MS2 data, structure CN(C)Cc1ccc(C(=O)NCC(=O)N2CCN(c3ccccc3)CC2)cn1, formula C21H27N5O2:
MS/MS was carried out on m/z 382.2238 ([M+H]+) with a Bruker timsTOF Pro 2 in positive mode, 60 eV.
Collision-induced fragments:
**S (>30%)** 192.114 [C10H14N3O+] 120.045 [C7H6NO+] 120.081 [C8H10N+] 163.088 [C9H11N2O+] 92.050 [C6H6N+]
**M (5-30%)** 106.029 [C6H4NO+] 135.056 [C7H7N2O+] 119.037 160.099 [C10H12N2+] 136.076 104.050 [C7H6N+] 190.098 [C10H12N3O+] 132.081 [C9H10N+] 118.065 [C8H8N+] 78.035 [C5H4N+] 133.077 [C8H9N2+] 147.055 [C8H7N2O+] 106.065 [C7H8N+] 159.092 [C10H11N2+] 77.039 [C6H5+]
